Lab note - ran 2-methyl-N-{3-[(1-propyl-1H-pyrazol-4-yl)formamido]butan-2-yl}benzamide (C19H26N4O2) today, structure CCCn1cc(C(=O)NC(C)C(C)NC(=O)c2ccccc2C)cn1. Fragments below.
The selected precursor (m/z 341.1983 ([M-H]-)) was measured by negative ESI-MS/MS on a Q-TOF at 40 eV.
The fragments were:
67.030(3) "C3H3N2-", 91.056(3) "C7H7-", 109.077(100) "C6H9N2-", 125.071(4) "C6H9N2O-", 134.061(94) "C8H8NO-", 152.082(21) "C7H10N3O-", 188.111(2), 205.136(8) "C12H17N2O-", 341.197(6) "C19H25N4O2-"
Collision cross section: 188.2
